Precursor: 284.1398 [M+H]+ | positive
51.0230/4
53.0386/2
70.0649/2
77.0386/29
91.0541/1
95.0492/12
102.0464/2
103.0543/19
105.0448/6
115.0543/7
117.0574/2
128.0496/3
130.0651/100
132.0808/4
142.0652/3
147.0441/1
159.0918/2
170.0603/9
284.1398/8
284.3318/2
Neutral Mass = 283.1321
Candidate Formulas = C8H19ClFN7O (+0.6 ppm), C16H17N3O2 (+1.6 ppm), C13H18FN3O3 (-2.5 ppm), C15H22ClNO2 (-4.9 ppm); 12 CHNOPSFCl formulas within 5 ppm
Formula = C16H17N3O2
Fragments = 170.0603 C11H8NO+; 132.0808 C9H10N+; 130.0651 C9H8N+; 115.0543 C9H7+; 105.0448 C6H5N2+; 95.0492 C6H7O+; 77.0386 C6H5+; 51.0230 C4H3+
Diagnostic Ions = 130.0651 = indolylmethyl (quinolinium); 77.0386 = phenyl
Class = Carboxylic acids and derivatives / Amino acids, peptides, and analogues
Groups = lactam; benzene ring; indole; piperazine; pyrrolidine
Smiles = O=C1NC(Cc2c[nH]c3ccccc23)C(=O)N2CCCC12
Main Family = Trichocomaceae
Instrument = Orbitrap ID-X, MSn scans merged into one pseudo-MS2
Collision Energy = stepped or merged NCE 20/30/40/60
